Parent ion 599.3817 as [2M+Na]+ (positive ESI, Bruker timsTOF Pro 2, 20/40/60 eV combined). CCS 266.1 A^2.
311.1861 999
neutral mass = 288.1950
formula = C16H24N4O
